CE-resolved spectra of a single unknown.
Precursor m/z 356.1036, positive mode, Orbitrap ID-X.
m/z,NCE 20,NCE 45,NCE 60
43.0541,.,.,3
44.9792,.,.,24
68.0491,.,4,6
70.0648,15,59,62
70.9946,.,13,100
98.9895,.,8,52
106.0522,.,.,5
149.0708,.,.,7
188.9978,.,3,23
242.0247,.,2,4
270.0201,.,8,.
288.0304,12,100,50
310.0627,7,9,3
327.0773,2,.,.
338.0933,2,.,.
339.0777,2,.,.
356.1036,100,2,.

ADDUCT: [M+H]+
FRAGMENTS: 70.0648 C4H8N+
FORMULA: C16H16F3N3OS
SMILES: Cc1sc(-c2ccc(C(F)(F)F)cc2)nc1C(=O)N1CCC(N)C1
